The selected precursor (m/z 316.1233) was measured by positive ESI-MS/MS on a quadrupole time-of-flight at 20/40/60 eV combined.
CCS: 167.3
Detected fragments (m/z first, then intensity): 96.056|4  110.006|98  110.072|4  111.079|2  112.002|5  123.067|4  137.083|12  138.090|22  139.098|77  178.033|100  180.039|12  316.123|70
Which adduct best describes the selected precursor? [M+H]+
Elemental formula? C15H17N5OS
Structure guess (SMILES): Cc1oc(-c2ccsc2)nc1CN1CCn2c(C)nnc2C1
Give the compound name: 5-methyl-4-({3-methyl-5H,6H,7H,8H-[1,2,4]triazolo[4,3-a]pyrazin-7-yl}methyl)-2-(thiophen-3-yl)-1,3-oxazole
